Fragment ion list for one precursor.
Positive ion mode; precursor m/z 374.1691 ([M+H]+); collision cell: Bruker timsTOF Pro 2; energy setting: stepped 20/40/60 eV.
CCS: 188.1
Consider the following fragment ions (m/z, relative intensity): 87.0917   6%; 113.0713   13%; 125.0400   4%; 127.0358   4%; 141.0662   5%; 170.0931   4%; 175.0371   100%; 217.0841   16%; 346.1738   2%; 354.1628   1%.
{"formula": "C17H22F3N3O3", "groups": "lactam, urea, benzene ring, piperazine, trifluoromethyl", "smiles": "CC(C)Oc1ccc(CNC(=O)N2CCNC(=O)C2C)c(C(F)(F)F)c1"}
